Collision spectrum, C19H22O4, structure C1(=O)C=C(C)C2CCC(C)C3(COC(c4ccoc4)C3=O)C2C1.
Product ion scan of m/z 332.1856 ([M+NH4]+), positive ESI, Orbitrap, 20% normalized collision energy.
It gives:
315.159=100 C19H23O4+; 297.149=10 C19H21O3+; 287.164=3 C18H23O3+; 269.154=59 C18H21O2+; 251.143=6 C18H19O+; 247.133=2 C15H19O3+; 241.159=11 C17H21O+; 229.123=2 C15H17O2+; 211.112=3 C15H15O+; 201.127=2 C14H17O+; 161.096=3 C11H13O+; 121.065=3 C8H9O+
